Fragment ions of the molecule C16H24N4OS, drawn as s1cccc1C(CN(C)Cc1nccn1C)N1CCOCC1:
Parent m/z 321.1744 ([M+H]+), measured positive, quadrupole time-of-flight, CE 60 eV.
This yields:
[
95.061[100] [C5H7N2+]
97.012[7] [C5H5S+]
139.046[6] [C7H9NS+]
111.027[4] [C6H7S+]
119.073[3]
152.054[3] [C8H10NS+]
191.065[3] [C10H11N2S+]
138.038[2] [C7H8NS+]
118.066[2]
]
Collision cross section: 170.8
